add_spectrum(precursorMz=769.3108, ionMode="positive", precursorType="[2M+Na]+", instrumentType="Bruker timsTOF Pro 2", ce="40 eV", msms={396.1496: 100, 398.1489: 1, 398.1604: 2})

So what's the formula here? C20H21F2N3O2.
